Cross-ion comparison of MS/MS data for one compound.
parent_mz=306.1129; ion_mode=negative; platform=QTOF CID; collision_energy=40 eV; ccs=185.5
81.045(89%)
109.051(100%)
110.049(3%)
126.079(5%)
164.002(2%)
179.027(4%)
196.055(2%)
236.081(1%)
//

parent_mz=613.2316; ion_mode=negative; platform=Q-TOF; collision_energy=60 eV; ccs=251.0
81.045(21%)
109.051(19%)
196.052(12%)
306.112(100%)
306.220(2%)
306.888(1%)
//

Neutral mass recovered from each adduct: 307.1202 from 306.1129 as [M-H]-; 307.1194 from 613.2316 as [2M-H]-.
Formula: C14H18ClN5O
Fragment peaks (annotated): from the [2M-H]- precursor, 306.112 C14H17ClN5O-, 109.051 C4H5N4-
Deduced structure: CC(Cc1ccccc1Cl)C(=O)NC(C)(C)c1nn[nH]n1
